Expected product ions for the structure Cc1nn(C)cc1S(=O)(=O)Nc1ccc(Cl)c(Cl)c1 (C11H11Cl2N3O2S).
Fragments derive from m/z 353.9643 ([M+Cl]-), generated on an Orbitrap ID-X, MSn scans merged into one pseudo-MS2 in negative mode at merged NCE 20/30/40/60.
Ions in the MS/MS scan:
<pre>
Mz 65.0142 Int 0.021
Mz 94.0533 Int 0.064 "C5H6N2-"
Mz 95.0245 Int 0.023
Mz 95.0610 Int 0.311 "C5H7N2-"
Mz 110.0482 Int 0.023
Mz 126.0218 Int 0.095
Mz 158.0148 Int 0.122
Mz 158.9639 Int 0.417 "C6H3Cl2N-"
Mz 159.9717 Int 0.106 "C6H4Cl2N-"
Mz 167.0482 Int 0.031
Mz 182.0716 Int 0.040
Mz 197.9749 Int 0.038
Mz 208.9667 Int 0.063
Mz 222.9257 Int 0.026
Mz 238.9676 Int 0.034
Mz 317.9861 Int 1.000 "C11H10Cl2N3O2S-"
</pre>
